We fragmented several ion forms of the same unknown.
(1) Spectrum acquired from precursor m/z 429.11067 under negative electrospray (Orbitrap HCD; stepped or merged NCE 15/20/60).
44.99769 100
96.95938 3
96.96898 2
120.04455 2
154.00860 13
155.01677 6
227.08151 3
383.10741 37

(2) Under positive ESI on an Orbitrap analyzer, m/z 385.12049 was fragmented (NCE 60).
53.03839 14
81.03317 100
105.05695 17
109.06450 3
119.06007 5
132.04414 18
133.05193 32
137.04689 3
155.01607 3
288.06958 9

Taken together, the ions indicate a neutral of 384.1125 from 429.11067 as [M+HCOO]-, 384.1132 from 385.12049 as [M+H]+.
{"formula": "C20H20N2O4S", "fragments": "from the [M+H]+ precursor, 133.05193 C8H7NO+, 132.04414 C8H6NO+, 105.05695 C7H7N+, 81.03317 C5H5O+, 53.03839 C4H5+", "smiles": "c1cc(S(=O)(=O)N(C)c2ccc(C(=O)NCc3ccco3)cc2)ccc1C"}
